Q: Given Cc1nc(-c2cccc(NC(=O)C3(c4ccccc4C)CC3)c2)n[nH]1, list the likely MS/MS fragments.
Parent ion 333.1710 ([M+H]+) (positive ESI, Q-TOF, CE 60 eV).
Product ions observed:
90.0350 (4, C6H4N+), 91.0552 (100, C7H7+), 103.0550 (4, C8H7+), 105.0458 (3), 105.0709 (4, C8H9+), 115.0551 (23, C9H7+), 116.0631 (38, C9H8+), 117.0455 (5), 128.0627 (6, C10H8+), 129.0706 (19, C10H9+), 131.0866 (34, C10H11+), 147.0798 (10, C10H11O+), 158.0722 (7, C9H8N3+), 173.0827 (3, C9H9N4+), 174.0906 (4), 175.0983 (3, C9H11N4+)
Collision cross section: 191.0
